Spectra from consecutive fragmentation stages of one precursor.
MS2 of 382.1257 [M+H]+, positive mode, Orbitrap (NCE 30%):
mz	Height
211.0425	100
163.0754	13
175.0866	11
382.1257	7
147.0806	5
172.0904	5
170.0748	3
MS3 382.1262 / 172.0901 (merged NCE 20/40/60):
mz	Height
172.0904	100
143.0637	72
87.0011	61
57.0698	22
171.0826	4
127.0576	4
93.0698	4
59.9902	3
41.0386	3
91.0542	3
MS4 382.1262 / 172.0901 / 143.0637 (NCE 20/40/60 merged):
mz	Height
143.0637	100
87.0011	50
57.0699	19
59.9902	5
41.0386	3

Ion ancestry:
C17H24N3O3S2+, minus C10H10O3S gives C7H14N3S+, minus CH3N gives C6H11N2S+
MolecularFormula: C17H23N3O3S2
What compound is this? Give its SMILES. CC1(C)Cc2cc(S(=O)(=O)NCc3nnc(C(C)(C)C)s3)ccc2O1
